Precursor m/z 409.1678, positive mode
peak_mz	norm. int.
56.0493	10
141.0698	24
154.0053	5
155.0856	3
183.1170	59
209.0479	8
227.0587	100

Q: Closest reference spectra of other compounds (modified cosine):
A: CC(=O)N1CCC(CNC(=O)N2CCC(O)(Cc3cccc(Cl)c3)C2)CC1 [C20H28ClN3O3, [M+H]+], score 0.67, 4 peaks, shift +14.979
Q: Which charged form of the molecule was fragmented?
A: [M+H]+
Q: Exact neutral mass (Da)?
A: 408.1605
Q: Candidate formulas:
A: C24H25ClN2O2 (+0.2 ppm), C16H28F4O5S (+2.9 ppm), C14H25F5N4O2S (-3.2 ppm); 77 CHNOPSFCl formulas within 5 ppm
Q: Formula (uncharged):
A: C24H25ClN2O2
Q: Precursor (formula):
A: C24H26ClN2O2+
Q: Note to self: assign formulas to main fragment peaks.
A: 227.0587 C10H12ClN2O2+; 209.0479 C10H10ClN2O+; 183.1170 C14H15+; 154.0053 C7H5ClNO+; 141.0698 C11H9+; 56.0493 C3H6N+
Q: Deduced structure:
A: CC(C)(Cc1ccc2ccccc2c1)NCC(O)COc1cccc(Cl)c1C#N
Q: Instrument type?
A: Orbitrap ID-X
Q: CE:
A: NCE 30
